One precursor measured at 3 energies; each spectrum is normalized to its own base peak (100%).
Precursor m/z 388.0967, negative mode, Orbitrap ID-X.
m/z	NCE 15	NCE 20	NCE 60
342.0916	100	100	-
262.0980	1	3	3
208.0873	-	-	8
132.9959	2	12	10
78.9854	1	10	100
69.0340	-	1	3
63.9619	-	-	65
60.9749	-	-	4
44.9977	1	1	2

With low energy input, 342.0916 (C17H16N3O3S-) is the prominent product ion; with high energy input, 78.9854 (CH3O2S-) is.
Precursor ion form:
[M+HCOO]-
Assigned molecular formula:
C17H17N3O3S
What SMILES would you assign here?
CS(=O)(=O)CCC(=O)Nc1ccc(-n2cnc3ccccc32)cc1
